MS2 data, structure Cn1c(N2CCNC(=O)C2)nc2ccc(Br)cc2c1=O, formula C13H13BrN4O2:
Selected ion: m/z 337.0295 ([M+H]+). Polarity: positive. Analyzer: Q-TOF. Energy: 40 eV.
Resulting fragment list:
|No.|Ion m/z|Height|
|:-:|:-:|:-:|
|1|209.957|8|
|2|236.966|58|
|3|253.992|15|
|4|265.994|100|
|5|280.009|62|
|6|293.989|8|
